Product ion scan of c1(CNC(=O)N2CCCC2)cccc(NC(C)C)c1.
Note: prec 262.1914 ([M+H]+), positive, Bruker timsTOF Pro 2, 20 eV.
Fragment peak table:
intense, over 30%: m/z 72.082 / 148.113
moderate, 5 to 30%: m/z 98.061 / 106.066 / 133.089 / 220.145 / 262.192
faint, up to 5%: m/z 131.086
CCS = 169.0
